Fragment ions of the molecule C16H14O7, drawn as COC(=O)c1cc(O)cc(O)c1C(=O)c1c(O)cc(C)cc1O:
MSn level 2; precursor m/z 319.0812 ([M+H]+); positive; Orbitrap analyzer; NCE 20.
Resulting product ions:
125.0595:25 <C7H9O2+>|151.0388:12 <C8H7O3+>|169.0497:7 <C8H9O4+>
195.0289:100 <C9H7O5+>|219.0290:2|301.0710:8 <C16H13O6+>
